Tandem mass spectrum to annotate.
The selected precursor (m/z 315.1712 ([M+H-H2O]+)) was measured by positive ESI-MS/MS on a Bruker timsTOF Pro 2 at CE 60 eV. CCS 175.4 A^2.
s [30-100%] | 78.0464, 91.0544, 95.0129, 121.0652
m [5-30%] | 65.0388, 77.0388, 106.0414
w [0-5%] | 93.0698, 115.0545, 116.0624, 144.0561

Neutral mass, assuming [M+H-H2O]+: 315.1712 + 17.0033 = 332.1745 Da.
10 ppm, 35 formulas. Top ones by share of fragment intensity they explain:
C11H24N8O2S +0.6 ppm, 100%
C18H24N2O4 +2.7 ppm, 100%
C12H25N6O3P +5.8 ppm, 100%
C11H21FN8O3 +7.3 ppm, 100%
C13H22F2N6O2 -8.3 ppm, 100%
Equal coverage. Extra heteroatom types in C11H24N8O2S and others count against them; C18H24N2O4 stands (+2.7 ppm, RDBE 8).
Proposed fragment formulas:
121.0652 C8H9O+, loss of C10H14N2O2
106.0414 C7H6O+, loss of C11H17N2O2
95.0129 C5H3O2+, loss of C13H20N2O
91.0544 C7H7+, loss of C11H16N2O3; benzyl/tropylium
78.0464 C6H6+, loss of C12H17N2O3
77.0388 C6H5+, loss of C12H18N2O3; phenyl
65.0388 C5H5+, loss of C13H18N2O3
Structure: N1(C(=O)C2COCCO2)CCN(Cc2ccc3c(c2)CCO3)CC1 (C18H24N2O4).
